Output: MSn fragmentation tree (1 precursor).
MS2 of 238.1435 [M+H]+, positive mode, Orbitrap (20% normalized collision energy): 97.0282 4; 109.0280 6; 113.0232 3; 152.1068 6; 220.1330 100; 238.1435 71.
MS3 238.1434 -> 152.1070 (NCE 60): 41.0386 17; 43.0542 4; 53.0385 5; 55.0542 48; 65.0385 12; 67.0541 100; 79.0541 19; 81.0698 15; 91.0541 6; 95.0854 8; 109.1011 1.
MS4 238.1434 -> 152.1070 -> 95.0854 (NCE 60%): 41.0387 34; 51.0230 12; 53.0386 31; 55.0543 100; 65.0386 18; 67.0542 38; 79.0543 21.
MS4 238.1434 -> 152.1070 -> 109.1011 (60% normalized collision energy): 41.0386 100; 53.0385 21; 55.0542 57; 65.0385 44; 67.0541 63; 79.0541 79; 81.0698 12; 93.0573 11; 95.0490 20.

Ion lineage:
C13H20NO3+ -(C4H6O2)-> C9H14NO+ -(C2H3NO)-> C7H11+
C13H20NO3+ -(C4H6O2)-> C9H14NO+ -(CHNO)-> C8H13+
1. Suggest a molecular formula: C13H19NO3
2. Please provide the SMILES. O=C(O)C1(C(=O)N2CC3CCCCC3C2)CC1
